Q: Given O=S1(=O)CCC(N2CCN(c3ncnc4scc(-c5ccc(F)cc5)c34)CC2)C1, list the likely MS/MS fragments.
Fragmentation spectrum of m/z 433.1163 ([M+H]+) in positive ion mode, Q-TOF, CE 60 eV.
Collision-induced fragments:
(272.066,100) C14H11FN3S+
(298.081,47) C16H13FN3S+
(229.024,20) C12H6FN2S+
(245.054,12)
(231.040,11) C12H8FN2S+
(270.050,9) C14H9FN3S+
(274.063,9)
(246.052,6)
(258.050,6) C13H9FN3S+
(185.054,6)
(162.059,5) C6H12NO2S+
(204.028,4)
